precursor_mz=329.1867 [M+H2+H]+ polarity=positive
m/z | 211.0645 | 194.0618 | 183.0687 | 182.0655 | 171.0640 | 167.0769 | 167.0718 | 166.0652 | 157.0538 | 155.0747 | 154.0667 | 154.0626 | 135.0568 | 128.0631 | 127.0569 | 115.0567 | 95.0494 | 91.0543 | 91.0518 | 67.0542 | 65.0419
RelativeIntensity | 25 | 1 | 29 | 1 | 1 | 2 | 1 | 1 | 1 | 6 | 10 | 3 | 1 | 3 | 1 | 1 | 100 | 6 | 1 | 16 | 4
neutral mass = 326.1630
formula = C19H22N2O3
fragments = 211.0645 C13H9NO2+, 183.0687 C12H9NO+, 154.0667 C11H8N+, 95.0494 C6H7O+, 67.0542 C5H7+
smiles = COc1ccccc1Nc1ccccc1C(=O)NC1CC(CO)C1
instrument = Bruker timsTOF Pro 2
collision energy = 60 eV
ccs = 178.6
